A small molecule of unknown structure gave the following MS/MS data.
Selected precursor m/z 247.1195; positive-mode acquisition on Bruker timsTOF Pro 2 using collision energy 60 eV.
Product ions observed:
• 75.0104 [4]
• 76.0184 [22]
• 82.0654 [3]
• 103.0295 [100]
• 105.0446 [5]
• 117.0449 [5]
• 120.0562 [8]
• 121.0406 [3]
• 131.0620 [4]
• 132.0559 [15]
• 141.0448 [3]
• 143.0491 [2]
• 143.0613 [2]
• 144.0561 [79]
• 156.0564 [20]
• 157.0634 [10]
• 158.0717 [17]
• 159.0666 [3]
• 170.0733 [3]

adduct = [M+H]+
fragments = 144.0561 C8H6N3+; 103.0295 C6H3N2+; 76.0184 C5H2N+
formula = C12H14N4O2
smiles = COC(=O)N1CCC(Nc2ccc(C#N)cn2)C1
